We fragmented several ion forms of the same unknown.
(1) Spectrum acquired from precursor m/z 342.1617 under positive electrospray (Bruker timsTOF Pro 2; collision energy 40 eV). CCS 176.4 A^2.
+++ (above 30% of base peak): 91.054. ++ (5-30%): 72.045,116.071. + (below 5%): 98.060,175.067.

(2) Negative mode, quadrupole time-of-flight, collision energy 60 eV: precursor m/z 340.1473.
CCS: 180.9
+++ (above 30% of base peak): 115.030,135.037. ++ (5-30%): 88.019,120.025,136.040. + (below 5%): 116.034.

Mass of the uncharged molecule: 341.1544 from 342.1617 as [M+H]+; 341.1546 from 340.1473 as [M-H]-.
Formula: C19H20FN3O2
Fragments: from the [M-H]- precursor, 135.037 C7H4FN2-; 120.025 C7H3FN-; 115.030 C7H3N2-; 88.019 C6H2N-
Smiles: CC(OCc1ccccc1)C(=O)NCCNc1cccc(F)c1C#N
